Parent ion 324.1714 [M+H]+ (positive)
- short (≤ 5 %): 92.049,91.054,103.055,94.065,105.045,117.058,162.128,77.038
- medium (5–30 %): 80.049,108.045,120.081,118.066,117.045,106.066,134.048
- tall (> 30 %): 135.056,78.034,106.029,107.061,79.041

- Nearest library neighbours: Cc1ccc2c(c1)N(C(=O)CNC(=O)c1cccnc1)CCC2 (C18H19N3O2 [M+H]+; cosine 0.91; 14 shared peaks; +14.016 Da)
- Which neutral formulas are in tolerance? C14H24F3N3S (-0.6 ppm), C16H22FN3O3 (-1.2 ppm), C19H21N3O2 (+2.3 ppm), C17H26NO3P (-2.8 ppm), C16H25ClF3N (+4.2 ppm); 28 CHNOPSFCl formulas within 10 ppm
- State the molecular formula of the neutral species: C19H21N3O2
- Which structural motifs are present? amide, benzene ring, pyridine
- In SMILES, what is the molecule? CC1CCCN(C(=O)CNC(=O)c2cccnc2)c2ccccc21
- Instrument: Bruker timsTOF Pro 2
- Energy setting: 60 eV
- Collision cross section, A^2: 191.0
